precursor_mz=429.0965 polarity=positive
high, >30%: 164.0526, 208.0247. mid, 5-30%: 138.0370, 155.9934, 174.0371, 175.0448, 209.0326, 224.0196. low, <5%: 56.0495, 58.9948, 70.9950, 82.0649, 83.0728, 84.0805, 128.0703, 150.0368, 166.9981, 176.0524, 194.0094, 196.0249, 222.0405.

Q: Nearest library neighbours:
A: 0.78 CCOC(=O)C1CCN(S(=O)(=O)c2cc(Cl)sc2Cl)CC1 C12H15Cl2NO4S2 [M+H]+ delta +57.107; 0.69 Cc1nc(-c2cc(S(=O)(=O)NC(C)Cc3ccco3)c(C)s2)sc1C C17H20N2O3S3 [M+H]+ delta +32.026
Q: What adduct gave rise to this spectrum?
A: [M+H]+
Q: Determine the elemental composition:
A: C18H24N2O4S3
Q: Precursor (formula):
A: C18H25N2O4S3+
Q: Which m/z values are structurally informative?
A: 84.0805 = tetrahydropyridinium (piperidine type)
Q: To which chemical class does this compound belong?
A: Piperidines / Piperidinecarboxylic acids and derivatives
Q: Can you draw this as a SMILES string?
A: c1(C)sc(-c2nc(C)c(C)s2)cc1S(=O)(=O)N1CCCC(C(=O)OCC)C1
Q: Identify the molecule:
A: ETHYL 1-{[5-(4,5-DIMETHYL-1,3-THIAZOL-2-YL)-2-METHYLTHIOPHEN-3-YL]SULFONYL}PIPERIDINE-3-CARBOXYLATE
Q: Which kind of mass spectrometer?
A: Orbitrap ID-X
Q: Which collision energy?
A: NCE 60
